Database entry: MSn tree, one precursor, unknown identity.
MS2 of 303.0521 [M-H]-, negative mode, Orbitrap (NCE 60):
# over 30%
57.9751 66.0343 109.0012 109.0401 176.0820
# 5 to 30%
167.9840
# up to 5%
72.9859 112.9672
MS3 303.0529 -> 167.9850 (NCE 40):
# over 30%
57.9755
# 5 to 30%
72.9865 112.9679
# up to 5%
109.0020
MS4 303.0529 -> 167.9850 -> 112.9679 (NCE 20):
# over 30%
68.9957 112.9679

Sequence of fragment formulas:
C11H10F3N4OS- -(C8H9NO)-> C3HF3N3S- -(CHN3)-> C2F3S-
formula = C11H11F3N4OS
smiles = O=C(CCCn1cccc1)Nc1nnc(C(F)(F)F)s1
